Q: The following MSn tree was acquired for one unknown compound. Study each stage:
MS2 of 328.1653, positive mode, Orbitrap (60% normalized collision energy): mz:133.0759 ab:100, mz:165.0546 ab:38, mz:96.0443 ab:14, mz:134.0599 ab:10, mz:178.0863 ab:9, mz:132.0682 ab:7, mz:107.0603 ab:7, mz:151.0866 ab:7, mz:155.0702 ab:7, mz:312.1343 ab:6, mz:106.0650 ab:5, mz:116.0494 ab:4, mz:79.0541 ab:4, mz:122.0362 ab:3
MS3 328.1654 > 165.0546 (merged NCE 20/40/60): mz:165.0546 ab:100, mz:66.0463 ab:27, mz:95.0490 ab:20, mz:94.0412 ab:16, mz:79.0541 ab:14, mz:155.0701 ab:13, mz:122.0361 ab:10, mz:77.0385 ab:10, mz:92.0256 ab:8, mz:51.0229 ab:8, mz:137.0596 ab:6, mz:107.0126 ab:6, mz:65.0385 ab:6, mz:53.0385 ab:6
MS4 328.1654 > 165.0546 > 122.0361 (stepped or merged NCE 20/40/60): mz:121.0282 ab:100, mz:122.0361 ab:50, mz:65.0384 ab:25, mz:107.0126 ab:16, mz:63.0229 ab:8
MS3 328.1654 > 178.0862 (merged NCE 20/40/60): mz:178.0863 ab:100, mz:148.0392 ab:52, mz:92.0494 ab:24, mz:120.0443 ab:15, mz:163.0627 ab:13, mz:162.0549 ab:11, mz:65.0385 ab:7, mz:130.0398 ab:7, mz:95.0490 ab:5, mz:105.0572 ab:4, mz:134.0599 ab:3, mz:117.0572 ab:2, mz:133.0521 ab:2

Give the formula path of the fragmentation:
C18H22N3O3+ -(C9H13N3)-> C9H9O3+ -(C2H3O)-> C7H6O2+
C18H22N3O3+ -(C8H10N2O)-> C10H12NO2+
1. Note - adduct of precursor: [M+H]+
2. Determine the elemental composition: C18H21N3O3
3. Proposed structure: COc1ccc(C(=O)N(C)C2CN(c3ccccn3)C2)cc1OC
